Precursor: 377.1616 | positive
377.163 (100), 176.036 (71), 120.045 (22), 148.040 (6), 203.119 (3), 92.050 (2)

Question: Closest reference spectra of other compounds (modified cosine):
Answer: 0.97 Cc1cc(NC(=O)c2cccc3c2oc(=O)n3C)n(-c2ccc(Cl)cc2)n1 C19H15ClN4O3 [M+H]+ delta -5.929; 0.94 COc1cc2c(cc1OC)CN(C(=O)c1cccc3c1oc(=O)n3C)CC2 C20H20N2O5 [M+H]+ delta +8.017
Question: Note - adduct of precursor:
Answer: [M+H]+
Question: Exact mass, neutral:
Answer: 376.1535
Question: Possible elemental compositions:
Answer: C14H26F2O9 (-0.4 ppm), C21H20N4O3 (+2.1 ppm), C11H21FN10O2S (-2.8 ppm), C21H20F4N2 (-5.2 ppm), C10H26ClFN8O2S (-7.6 ppm); 104 CHNOPSFCl formulas within 10 ppm
Question: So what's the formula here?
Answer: C21H20N4O3
Question: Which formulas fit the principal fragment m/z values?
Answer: 176.036 C9H6NO3+; 148.040 C8H6NO2+; 120.045 C7H6NO+
Question: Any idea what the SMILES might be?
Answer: Cc1cc(C)cc(-n2nc(C)cc2NC(=O)c2cccc3c2oc(=O)n3C)c1
Question: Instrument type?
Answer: Bruker timsTOF Pro 2
Question: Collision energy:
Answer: stepped 20/40/60 eV
Question: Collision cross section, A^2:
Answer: 189.3
